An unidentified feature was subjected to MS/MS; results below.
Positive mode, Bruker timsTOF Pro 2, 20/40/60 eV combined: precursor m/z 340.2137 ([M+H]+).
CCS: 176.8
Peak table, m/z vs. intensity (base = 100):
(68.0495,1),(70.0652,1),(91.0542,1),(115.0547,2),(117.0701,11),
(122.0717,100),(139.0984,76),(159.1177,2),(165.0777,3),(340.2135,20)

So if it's [M+H]+, the molecule itself is 340.2137 - 1.0073 = 339.2064 Da.
Candidates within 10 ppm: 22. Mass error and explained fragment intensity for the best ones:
C19H25N5O +1.5 ppm, 100%
C16H26FN5O2 -1.9 ppm, 100%
C17H30N3O2P -3.4 ppm, 60%
C18H30ClN3O -3.9 ppm, 59%
C16H29N5OS -8.4 ppm, 100%
Equal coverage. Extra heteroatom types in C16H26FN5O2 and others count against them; C19H25N5O stands (+1.5 ppm, RDBE 10).
Explaining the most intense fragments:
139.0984 C6H11N4+, loss of C13H15NO
122.0717 C6H8N3+, loss of C13H18N2O
117.0701 C9H9+, loss of C10H17N5O
The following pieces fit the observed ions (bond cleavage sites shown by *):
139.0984 *NC1CCCn2ncnc21
122.0717 *C1CCCn2ncnc21
117.0701 *CCCc1ccccc1*
The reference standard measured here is 1-[(1-methyl-1,2,3,4-tetrahydronaphthalen-1-yl)methyl]-3-{5H,6H,7H,8H-[1,2,4]triazolo[1,5-a]pyridin-8-yl}urea, C19H25N5O, CC1(CNC(=O)NC2CCCn3ncnc32)CCCc2ccccc21.
